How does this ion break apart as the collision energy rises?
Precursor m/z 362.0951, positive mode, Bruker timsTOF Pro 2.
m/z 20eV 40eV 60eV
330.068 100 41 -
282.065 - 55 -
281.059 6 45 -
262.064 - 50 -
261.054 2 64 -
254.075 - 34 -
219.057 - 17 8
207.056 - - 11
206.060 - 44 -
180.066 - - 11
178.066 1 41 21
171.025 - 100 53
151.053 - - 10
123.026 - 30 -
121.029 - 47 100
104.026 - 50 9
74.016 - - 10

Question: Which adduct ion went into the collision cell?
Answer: [M+H]+
Question: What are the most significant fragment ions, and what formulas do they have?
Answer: 330.068 C16H10F2N3O3+, 282.065 C15H9FN3O2+, 171.025 C8H5F2O2+
Question: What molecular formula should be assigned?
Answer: C17H13F2N3O4
Question: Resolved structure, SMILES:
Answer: COC(=O)c1n[nH]c2ccc(NC(=O)c3ccc(OC(F)F)cc3)cc12
